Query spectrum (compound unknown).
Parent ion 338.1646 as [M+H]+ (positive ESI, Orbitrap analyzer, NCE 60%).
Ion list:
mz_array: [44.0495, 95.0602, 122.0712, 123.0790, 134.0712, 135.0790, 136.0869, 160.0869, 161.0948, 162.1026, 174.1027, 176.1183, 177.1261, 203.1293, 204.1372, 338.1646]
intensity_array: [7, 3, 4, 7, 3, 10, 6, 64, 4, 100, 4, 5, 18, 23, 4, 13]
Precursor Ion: C15H24N5O2S+
Formula: C15H23N5O2S
Smiles: Cc1cc(N2CC3CN(S(=O)(=O)N4CCCC4)CC3C2)ncn1
